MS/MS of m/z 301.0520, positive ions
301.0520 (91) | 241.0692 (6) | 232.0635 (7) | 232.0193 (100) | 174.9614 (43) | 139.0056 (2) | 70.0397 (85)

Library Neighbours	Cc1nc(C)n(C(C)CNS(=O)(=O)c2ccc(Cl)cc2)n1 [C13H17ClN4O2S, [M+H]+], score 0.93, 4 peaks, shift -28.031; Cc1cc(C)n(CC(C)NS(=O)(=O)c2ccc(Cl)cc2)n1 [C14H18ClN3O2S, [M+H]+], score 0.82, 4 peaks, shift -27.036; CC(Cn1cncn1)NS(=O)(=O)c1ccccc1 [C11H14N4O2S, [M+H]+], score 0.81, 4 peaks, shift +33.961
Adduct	[M+H]+
Formula	C11H13ClN4O2S
Fragments	232.0193 C9H11ClNO2S+, 174.9614 C6H4ClO2S+, 70.0397 C2H4N3+
Smiles	CC(CNS(=O)(=O)c1ccc(Cl)cc1)n1cncn1
Instrument	Orbitrap ID-X
Collision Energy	NCE 20%
